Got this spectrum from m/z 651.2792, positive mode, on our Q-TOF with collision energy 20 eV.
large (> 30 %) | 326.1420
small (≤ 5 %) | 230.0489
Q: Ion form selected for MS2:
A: [2M+H]+
Q: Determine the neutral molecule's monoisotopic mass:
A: 325.1348
Q: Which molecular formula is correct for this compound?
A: C16H23NO4S
Q: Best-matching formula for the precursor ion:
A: C32H47N2O8S2+
Q: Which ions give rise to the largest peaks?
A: 326.1420 C16H24NO4S+
Q: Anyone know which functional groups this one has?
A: amide, sulfone, benzene ring
Q: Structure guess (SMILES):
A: CS(=O)(=O)c1ccc(OCC(=O)NC2CCCCCC2)cc1
